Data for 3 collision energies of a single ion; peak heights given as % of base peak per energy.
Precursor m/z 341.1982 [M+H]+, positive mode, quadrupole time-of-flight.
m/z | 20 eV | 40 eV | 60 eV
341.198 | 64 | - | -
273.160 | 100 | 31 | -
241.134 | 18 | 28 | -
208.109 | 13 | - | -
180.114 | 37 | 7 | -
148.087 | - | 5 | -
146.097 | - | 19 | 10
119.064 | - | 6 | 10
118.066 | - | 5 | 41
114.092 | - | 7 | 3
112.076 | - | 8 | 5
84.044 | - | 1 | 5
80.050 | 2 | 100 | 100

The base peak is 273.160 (C16H21N2O2+) when the collision energy is low and 80.050 (C5H6N+) when it is high.
Dominant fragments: 273.160 C16H21N2O2+, 241.134 C15H17N2O+, 208.109 C10H14N3O2+, 180.114 C9H14N3O+, 146.097 C10H12N+, 118.066 C8H8N+, 80.050 C5H6N+. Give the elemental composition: C19H24N4O2. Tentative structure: COC1CC(c2ncc[nH]2)N(CC(=O)N2CCCc3ccccc32)C1.
